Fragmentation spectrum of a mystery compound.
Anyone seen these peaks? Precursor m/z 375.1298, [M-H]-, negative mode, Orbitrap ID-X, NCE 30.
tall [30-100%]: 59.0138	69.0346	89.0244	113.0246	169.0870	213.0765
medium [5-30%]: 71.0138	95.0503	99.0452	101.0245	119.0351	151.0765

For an [M-H]- ion, the uncharged species has mass 375.1298 + 1.0073 = 376.1371 Da.
Mass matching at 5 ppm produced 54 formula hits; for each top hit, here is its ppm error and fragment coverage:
C16H24O10 +0.3 ppm, 100%
C17H28O5S2 -2.0 ppm, 100%
C17H20N4O6 -3.2 ppm, 100%
Coverage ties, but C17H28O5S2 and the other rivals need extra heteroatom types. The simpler C16H24O10 is right (+0.3 ppm; RDBE 5).
Which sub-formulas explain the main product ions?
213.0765 C10H13O5-, loss of an anhydrohexose (C6H10O5)
169.0870 C9H13O3-, loss of C7H10O7
113.0246 C5H5O3-, loss of C11H18O7; hexuronic-acid or hexose ring fragment
69.0346 C4H5O-, loss of C12H18O9
59.0138 C2H3O2-, loss of C14H20O8; acetate or sugar cross-ring ion
Natural-product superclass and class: Terpenoids; Monoterpenoids; Iridoids monoterpenoids
Known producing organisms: Strychnos lucida, Strychnos nux-vomica and 63 more
Result: Loganic acid | C16H24O10 | CC1C(O)CC2C(C(=O)O)=COC(OC3OC(CO)C(O)C(O)C3O)C21
